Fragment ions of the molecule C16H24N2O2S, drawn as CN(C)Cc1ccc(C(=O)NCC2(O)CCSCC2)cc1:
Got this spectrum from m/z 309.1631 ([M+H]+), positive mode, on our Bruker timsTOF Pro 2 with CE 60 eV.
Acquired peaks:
TALL (above 30% of base peak) | 106.0654 [C7H8N+]; 120.0813 [C8H10N+]
MEDIUM (5-30%) | 77.0385 [C6H5+]; 90.0464 [C7H6+]; 91.0542 [C7H7+]; 103.0543 [C8H7+]; 105.0698 [C8H9+]; 118.0421 [C8H6O+]
